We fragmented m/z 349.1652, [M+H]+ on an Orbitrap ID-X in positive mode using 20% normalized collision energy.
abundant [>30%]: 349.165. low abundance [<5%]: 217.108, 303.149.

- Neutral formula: C20H20N4O2
- Give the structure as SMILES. Cc1ccccc1CC(=O)N1CCC(c2nc(-c3ccncc3)no2)C1
- Chemical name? 2-(2-METHYLPHENYL)-1-{3-[3-(PYRIDIN-4-YL)-1,2,4-OXADIAZOL-5-YL]PYRROLIDIN-1-YL}ETHAN-1-ONE
